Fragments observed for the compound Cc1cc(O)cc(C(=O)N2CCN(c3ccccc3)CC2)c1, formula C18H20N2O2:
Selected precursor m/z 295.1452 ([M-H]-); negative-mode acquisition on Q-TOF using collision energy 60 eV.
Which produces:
tall, 30-100% | 106.0428; 107.0501; 160.0405
medium, 5-30% | 120.0583; 132.0457; 173.0474; 92.0492; 149.0596; 133.0659; 176.0724; 105.0331; 92.0260
